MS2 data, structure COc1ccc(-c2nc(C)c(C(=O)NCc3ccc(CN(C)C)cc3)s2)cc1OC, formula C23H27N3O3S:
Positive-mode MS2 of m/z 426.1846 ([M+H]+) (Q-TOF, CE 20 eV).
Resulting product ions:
strong (>30%): 381.1275 [C21H21N2O3S+] 426.1849 [C23H28N3O3S+]
medium (5-30%): 236.0747 [C12H14NO2S+] 262.0536 [C13H12NO3S+]
Ion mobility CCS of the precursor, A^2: 201.2
